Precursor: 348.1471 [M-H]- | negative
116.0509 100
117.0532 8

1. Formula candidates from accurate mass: C19H19N5O2 (+1.4 ppm), C11H20F5N5O2 (+1.9 ppm), C11H26ClF2N5OS (+8.3 ppm); 54 CHNOPSFCl formulas within 10 ppm
2. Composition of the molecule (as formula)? C19H19N5O2
3. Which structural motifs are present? amide; benzene ring; pyridine; pyrazole
4. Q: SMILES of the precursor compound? Cc1cc(C(=O)Nc2cccc(C(=O)N(C)C)n2)nn1-c1ccccc1
5. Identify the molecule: N,N-dimethyl-6-(5-methyl-1-phenyl-1H-pyrazole-3-amido)pyridine-2-carboxamide
6. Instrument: Bruker timsTOF Pro 2
7. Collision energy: 60 eV
8. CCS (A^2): 189.8
